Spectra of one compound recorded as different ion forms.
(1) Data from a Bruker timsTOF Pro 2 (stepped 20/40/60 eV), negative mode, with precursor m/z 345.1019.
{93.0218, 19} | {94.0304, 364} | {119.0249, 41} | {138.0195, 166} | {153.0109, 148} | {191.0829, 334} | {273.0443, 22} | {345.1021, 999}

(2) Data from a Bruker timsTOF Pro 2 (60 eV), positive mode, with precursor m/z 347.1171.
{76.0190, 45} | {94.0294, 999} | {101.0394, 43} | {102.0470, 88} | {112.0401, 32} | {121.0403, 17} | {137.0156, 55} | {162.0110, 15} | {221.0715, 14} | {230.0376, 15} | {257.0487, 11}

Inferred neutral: 346.1092 from 345.1019 as [M-H]-, 346.1098 from 347.1171 as [M+H]+
Question: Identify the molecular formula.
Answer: C18H19ClN2O3
Question: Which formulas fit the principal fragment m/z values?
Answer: from the [M+H]+ precursor, 137.0156 C8H6Cl+; 102.0470 C8H6+; 101.0394 C8H5+; 94.0294 C5H4NO+; 76.0190 C5H2N+
Question: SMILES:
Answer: CC1(C)COC(c2cccc(Cl)c2)CN1C(=O)c1cc(O)ccn1
